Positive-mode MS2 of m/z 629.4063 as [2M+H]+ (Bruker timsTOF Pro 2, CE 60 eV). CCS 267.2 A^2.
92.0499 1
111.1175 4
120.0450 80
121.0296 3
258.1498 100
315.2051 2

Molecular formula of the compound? C19H26N2O2. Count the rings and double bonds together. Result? 8. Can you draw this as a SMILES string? CC1(C)CCC(C(=O)Nc2ccc(C(=O)NC3CC3)cc2)CC1. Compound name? N-cyclopropyl-4-(4,4-dimethylcyclohexaneamido)benzamide.
